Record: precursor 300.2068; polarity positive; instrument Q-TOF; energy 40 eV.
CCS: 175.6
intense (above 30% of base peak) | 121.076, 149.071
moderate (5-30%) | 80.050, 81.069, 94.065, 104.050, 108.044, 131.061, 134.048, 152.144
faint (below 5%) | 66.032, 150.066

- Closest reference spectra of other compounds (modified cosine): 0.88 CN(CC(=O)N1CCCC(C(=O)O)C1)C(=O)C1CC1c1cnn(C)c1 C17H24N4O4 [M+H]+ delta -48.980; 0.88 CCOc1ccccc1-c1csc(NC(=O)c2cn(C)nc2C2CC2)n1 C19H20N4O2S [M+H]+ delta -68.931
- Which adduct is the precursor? [M+H-H2O]+
- Neutral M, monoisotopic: 317.2103
- Which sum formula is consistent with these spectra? C18H27N3O2
- Note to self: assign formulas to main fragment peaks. 152.144 C10H18N+, 149.071 C8H9N2O+, 134.048 C7H6N2O+, 131.061 C8H7N2+, 121.076 C7H9N2+, 108.044 C6H6NO+, 94.065 C6H8N+, 80.050 C5H6N+
- Structure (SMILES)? Cn1cc(C2CC2C(=O)N2CC(C)(C)OC3(CCCC3)C2)cn1
- Which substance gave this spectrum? 7,7-dimethyl-9-[(1R,2R)-2-(1-methyl-1H-pyrazol-4-yl)cyclopropanecarbonyl]-6-oxa-9-azaspiro[4.5]decane
